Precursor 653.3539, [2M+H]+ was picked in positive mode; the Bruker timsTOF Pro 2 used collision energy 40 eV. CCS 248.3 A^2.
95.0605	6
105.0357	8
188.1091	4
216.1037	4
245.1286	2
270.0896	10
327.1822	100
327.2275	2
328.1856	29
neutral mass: 326.1743
formula: C18H22N4O2
precursor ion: C36H45N8O4+
fragments: 327.1822 C18H23N4O2+; 216.1037 C13H14NO2+; 95.0605 C5H7N2+
smiles: Cn1nccc1CNC(=O)C1CCN(C(=O)c2ccccc2)CC1
